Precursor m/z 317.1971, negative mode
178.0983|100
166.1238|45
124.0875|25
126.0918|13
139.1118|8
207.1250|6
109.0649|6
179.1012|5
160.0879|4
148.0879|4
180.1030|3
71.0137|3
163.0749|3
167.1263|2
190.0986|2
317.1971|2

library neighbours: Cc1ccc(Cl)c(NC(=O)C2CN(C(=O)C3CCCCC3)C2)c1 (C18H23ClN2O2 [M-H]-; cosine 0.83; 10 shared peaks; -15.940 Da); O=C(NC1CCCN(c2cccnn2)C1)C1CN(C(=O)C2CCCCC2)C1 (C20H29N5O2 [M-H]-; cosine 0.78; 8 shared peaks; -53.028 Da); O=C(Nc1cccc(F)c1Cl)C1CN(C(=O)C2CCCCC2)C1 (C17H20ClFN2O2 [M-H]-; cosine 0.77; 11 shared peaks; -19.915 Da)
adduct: [M-H]-
candidate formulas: C12H26F4N4O (+0.3 ppm), C12H27ClN8 (-1.1 ppm), C17H26N4O2 (-3.8 ppm), C15H25F3N4 (+3.9 ppm); 15 CHNOPSFCl formulas within 10 ppm
formula: C17H26N4O2
fragments: 178.0983 C9H12N3O-; 166.1238 C10H16NO-; 124.0875 C6H10N3-
smiles: CCc1cc(NC(=O)C2CN(C(=O)C3CCCCC3)C2)n(C)n1
instrument: Bruker timsTOF Pro 2
collision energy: 40 eV
ccs: 192.2
